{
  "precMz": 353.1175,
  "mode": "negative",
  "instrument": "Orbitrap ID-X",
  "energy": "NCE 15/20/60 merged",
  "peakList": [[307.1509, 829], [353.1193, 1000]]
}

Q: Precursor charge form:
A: [M+Cl]-
Q: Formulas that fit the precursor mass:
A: C19H18N4O (+0.1 ppm), C12H24F2O7 (-2.9 ppm), C9H24FN4O5P (+4.0 ppm); 20 CHNOPSFCl formulas within 5 ppm
Q: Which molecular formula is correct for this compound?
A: C19H18N4O
Q: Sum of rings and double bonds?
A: 13
